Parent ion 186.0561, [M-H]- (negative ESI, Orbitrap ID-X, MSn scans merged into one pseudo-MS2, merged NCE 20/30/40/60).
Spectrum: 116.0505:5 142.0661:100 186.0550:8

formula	C11H9NO2
groups	carboxylic acid; benzene ring; indole
smiles	O=C(O)C=Cc1c[nH]c2ccccc12
name	3-Indoleacrylic acid
main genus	Chondria
